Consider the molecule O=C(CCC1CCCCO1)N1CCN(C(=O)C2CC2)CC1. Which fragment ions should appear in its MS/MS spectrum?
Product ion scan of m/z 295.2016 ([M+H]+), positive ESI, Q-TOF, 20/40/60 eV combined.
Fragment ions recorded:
high (above 30% of base peak): 87.092 [C4H11N2+]; 141.092 [C8H13O2+]; 155.119 [C8H15N2O+]; 295.202 [C16H27N2O3+]
mid (5-30%): 69.034 [C4H5O+]; 79.055 [C6H7+]; 81.070 [C6H9+]; 95.086 [C7H11+]; 97.065 [C6H9O+]; 123.081 [C8H11O+]; 227.176 [C12H23N2O2+]
low (below 5%): 67.055 [C5H7+]; 77.039 [C6H5+]; 85.029 [C4H5O2+]; 93.070 [C7H9+]; 112.076 [C6H10NO+]; 209.165 [C12H21N2O+]
Ion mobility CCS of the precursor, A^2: 175.3
